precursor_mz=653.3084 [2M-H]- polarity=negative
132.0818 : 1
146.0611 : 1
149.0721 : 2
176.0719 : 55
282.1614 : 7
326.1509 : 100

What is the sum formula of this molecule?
C18H21N3O3
Note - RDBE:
10
Connectivity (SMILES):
Cc1nn(C)c(C)c1CC(=O)N1CC(CC(=O)O)c2ccccc21
Which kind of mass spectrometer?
Bruker timsTOF Pro 2
Collision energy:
40 eV
CCS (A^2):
251.4
